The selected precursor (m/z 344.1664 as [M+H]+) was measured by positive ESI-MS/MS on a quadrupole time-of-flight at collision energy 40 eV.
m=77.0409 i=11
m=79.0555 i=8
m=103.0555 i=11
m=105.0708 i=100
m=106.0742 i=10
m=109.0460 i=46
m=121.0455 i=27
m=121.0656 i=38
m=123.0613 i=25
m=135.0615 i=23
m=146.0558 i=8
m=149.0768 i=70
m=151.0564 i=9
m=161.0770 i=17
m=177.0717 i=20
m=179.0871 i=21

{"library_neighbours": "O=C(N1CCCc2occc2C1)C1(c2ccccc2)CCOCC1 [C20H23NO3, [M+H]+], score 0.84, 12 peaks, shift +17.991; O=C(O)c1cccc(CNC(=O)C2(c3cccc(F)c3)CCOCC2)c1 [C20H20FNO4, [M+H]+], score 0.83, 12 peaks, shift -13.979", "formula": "C20H22FNO3", "precursor_ion": "C20H23FNO3+", "fragments": "149.0768 C10H10F+; 135.0615 C9H8F+; 123.0613 C8H8F+; 121.0455 C8H6F+; 109.0460 C7H6F+", "rdbe": "10", "groups": "amide; alcohol; benzene ring; aryl fluoride", "smiles": "O=C(NCc1cccc(CO)c1)C1(c2ccc(F)cc2)CCOCC1"}
